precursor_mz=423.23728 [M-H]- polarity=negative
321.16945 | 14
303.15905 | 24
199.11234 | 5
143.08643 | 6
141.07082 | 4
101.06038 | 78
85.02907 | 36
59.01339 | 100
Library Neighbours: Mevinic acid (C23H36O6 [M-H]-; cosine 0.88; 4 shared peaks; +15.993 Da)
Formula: C23H36O7
Precursor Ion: C23H35O7-
Fragments: 101.06038 C5H9O2-; 85.02907 C4H5O2-; 59.01339 C2H3O2-
Diagnostic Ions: 59.01339 = acetate or sugar cross-ring ion
Class: Hydroxy acids and derivatives / Medium-chain hydroxy acids and derivatives
Smiles: CCC(C)C(=O)OC1CC(O)C=C2C=CC(C)C(CCC(O)CC(O)CC(=O)O)C21
Name: pravastatin
Main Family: Trichocomaceae
Instrument: Orbitrap ID-X
Collision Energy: NCE 30%
